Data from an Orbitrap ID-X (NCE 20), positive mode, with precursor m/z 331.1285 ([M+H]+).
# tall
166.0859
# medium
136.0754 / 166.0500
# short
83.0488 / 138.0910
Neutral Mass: 330.1216
Formula: C17H18N2O5
Precursor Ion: C17H19N2O5+
Fragments: 166.0859 C9H12NO2+, 166.0500 C8H8NO3+, 136.0754 C8H10NO+
Smiles: Cc1cc(C2(NC(=O)c3cccc(C(=O)O)c3)CCOCC2)on1
Name: 3-{[4-(3-methyl-1,2-oxazol-5-yl)oxan-4-yl]carbamoyl}benzoic acid
